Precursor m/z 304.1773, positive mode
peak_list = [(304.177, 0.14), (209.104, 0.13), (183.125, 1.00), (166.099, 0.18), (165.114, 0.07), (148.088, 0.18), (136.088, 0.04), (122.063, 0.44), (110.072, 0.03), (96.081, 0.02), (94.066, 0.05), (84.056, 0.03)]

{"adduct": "[M+H]+", "neutral_mass": "303.1695", "candidate_formulas": "C15H21N5O2 (+1.6 ppm), C12H22FN5O3 (-2.1 ppm), C12H25N5O2S (-9.5 ppm); 14 CHNOPSFCl formulas within 10 ppm", "formula": "C15H21N5O2", "precursor_ion": "C15H22N5O2+", "fragments": "209.104 C9H13N4O2+; 183.125 C8H15N4O+; 166.099 C8H12N3O+; 165.114 C8H13N4+; 148.088 C8H10N3+", "groups": "amide", "smiles": "Cc1cc(C)c(C(=O)NCC2CCC(c3n[nH]c(C)n3)O2)[nH]1", "instrument": "Bruker timsTOF Pro 2", "collision_energy": "20/40/60 eV combined", "ccs": "174.3"}
